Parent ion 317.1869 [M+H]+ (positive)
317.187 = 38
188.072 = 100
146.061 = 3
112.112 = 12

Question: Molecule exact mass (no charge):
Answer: 316.1787
Question: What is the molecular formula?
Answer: C18H24N2O3
Question: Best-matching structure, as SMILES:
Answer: CCC1(CO)CCCN1C(=O)c1ccc2c(c1)CCN2C(C)=O
Question: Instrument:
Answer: Bruker timsTOF Pro 2
Question: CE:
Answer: 20 eV
Question: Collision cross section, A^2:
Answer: 179.4
